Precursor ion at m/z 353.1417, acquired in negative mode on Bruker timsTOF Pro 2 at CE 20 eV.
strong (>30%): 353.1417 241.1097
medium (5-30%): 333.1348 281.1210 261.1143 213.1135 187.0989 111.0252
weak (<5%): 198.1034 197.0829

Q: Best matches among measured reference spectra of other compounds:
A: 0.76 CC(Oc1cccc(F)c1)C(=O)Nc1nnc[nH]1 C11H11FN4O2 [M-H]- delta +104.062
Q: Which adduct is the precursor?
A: [M-H]-
Q: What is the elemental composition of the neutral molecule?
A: C19H19FN4O2
Q: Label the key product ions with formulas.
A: 333.1348 C19H17N4O2-, 281.1210 C16H14FN4-, 261.1143 C16H13N4-, 241.1097 C13H13N4O-, 213.1135 C12H13N4-, 197.0829 C11H9N4-, 187.0989 C10H11N4-, 111.0252 C6H4FO-
Q: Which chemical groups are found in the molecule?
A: amide; benzene ring; aryl fluoride
Q: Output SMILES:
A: CCc1nc(-c2ccccc2NC(=O)C(C)Oc2ccccc2F)n[nH]1
